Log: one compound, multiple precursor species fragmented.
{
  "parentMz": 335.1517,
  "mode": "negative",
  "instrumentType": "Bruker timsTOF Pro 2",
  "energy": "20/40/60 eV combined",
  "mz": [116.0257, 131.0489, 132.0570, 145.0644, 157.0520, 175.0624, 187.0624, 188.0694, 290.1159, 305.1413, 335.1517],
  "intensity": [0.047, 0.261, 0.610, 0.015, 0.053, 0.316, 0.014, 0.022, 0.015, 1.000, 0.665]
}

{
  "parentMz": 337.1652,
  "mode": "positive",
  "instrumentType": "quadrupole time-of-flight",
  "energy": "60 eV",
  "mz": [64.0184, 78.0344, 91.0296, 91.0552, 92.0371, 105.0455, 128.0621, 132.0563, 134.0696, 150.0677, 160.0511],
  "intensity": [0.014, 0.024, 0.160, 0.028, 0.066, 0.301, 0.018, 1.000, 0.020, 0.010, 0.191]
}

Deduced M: 336.1590 from 335.1517 as [M-H]-; 336.1579 from 337.1652 as [M+H]+.
FORMULA	C19H20N4O2
FRAGMENTS	from the [M-H]- precursor, 305.1413 C18H17N4O-; 175.0624 C8H7N4O-; 157.0520 C8H5N4-; 132.0570 C7H6N3-; 131.0489 C9H7O-
SMILES	Cc1nc2c(C(=O)N3CCC(CO)(c4ccccc4)C3)ccnc2[nH]1
